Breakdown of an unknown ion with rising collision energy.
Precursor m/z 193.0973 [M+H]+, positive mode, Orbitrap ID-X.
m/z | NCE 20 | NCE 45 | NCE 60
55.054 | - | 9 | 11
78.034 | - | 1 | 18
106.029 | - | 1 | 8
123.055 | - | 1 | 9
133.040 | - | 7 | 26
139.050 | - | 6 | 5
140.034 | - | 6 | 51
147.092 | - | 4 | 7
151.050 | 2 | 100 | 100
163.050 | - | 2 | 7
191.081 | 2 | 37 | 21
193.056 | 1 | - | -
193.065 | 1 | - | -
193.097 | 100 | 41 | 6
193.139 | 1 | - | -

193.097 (C10H13N2O2+) is most intense at low collision energy but is overtaken by 151.050 (C7H7N2O2+) at high collision energy.
Exercise: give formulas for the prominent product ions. 151.050 C7H7N2O2+; 133.040 C7H5N2O+; 78.034 C5H4N+; 55.054 C4H7+
Top-ranked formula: C10H12N2O2
Output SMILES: OC(=O)c1ccc(N2CCCC2)nc1
